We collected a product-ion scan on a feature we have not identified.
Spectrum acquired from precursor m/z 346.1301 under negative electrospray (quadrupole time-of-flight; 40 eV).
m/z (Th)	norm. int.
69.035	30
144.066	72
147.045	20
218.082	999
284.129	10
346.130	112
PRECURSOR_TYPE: [M-H]-
Give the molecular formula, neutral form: C18H21NO6
Sum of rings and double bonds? 9
Structure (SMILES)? O=C(C1CC1c1ccc2c(c1)OCCO2)N1CCC(O)(C(=O)O)CC1
